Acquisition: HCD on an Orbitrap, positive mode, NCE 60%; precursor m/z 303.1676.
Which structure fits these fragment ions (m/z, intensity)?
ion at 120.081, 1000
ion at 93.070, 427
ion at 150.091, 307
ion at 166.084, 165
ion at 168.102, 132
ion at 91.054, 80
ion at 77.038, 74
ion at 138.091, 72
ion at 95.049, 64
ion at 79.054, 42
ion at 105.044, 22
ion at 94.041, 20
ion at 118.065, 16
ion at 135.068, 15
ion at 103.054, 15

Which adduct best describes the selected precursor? [M+H]+. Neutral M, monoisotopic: 302.1606. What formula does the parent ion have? C15H22F3N2O+. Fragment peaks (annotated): 166.084 C7H11F3N+; 150.091 C9H12NO+; 120.081 C8H10N+. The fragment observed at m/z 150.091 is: C9H12NO+. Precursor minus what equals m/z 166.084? C8H11NO. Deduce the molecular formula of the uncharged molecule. C15H21F3N2O. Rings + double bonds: 5. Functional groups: methoxy; tertiary amine; pyridine; piperidine; trifluoromethyl. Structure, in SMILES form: COc1c(C)cnc(CN2CCC(C(F)(F)F)CC2)c1C. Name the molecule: 4-methoxy-3,5-dimethyl-2-{[4-(trifluoromethyl)piperidin-1-yl]methyl}pyridine.
